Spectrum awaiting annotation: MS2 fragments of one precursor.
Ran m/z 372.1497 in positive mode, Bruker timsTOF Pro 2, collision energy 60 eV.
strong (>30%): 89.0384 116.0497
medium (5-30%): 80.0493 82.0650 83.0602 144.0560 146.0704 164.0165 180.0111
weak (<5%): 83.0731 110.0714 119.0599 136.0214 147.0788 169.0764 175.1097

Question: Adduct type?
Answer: [M+H]+
Question: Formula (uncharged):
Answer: C18H21N5O2S
Question: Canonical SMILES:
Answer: Cc1cccc(S(=O)(=O)N2CCC(n3ncc4c3CNC4)CC2)c1C#N
Question: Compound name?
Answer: 2-methyl-6-[(4-{1H,4H,5H,6H-pyrrolo[3,4-c]pyrazol-1-yl}piperidin-1-yl)sulfonyl]benzonitrile
